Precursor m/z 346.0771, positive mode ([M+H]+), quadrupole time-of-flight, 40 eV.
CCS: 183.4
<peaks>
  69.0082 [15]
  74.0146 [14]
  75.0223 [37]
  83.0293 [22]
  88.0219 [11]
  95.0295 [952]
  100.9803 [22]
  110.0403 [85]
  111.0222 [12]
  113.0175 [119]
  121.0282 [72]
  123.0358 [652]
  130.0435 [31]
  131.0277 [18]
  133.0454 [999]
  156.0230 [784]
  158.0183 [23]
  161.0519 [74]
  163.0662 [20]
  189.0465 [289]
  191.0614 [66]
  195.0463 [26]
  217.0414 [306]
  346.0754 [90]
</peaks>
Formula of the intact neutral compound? C15H12FN5O2S. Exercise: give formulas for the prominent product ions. 217.0414 C11H6FN2O2+, 191.0614 C10H8FN2O+, 189.0465 C10H6FN2O+, 161.0519 C9H6FN2+, 156.0230 C5H6N3OS+, 130.0435 C4H8N3S+, 95.0295 C6H4F+, 75.0223 C6H3+. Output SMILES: CCc1nnc(NC(=O)c2ccc(=O)n(-c3ccc(F)cc3)n2)s1.
